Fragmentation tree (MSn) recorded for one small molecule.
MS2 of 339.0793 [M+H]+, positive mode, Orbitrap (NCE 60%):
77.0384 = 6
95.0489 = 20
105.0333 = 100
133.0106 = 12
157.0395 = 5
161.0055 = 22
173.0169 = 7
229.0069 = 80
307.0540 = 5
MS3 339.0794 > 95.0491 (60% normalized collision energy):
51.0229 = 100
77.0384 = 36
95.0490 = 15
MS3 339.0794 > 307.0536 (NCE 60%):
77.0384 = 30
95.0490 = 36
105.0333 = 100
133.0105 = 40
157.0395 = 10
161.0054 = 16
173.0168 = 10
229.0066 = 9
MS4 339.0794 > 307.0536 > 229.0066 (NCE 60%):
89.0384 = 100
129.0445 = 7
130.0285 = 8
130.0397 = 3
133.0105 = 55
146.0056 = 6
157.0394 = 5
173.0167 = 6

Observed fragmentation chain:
C18H15N2O3S+ -(CH4O)-> C17H11N2O2S+ -(C6H6)-> C11H5N2O2S+
Question: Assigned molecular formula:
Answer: C18H14N2O3S
Question: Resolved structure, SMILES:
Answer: COC(=O)Nc1nc(-c2ccccc2)c(C(=O)c2ccccc2)s1
